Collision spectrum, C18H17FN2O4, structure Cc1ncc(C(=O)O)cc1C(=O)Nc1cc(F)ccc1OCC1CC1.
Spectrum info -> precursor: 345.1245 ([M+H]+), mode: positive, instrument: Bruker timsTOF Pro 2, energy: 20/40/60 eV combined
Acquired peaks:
80.0506 4
92.0502 3
108.0451 7
120.0451 5
136.0400 20
137.0476 10 C7H7NO2+
164.0350 35
190.0873 4
200.0512 2
218.0822 5
245.0491 4
245.0727 4 C13H10FN2O2+
273.0442 2
273.0680 8 C14H10FN2O3+
290.0704 4 C14H11FN2O4+
291.0783 11 C14H12FN2O4+
345.1255 100 C18H18FN2O4+
CCS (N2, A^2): 182.9
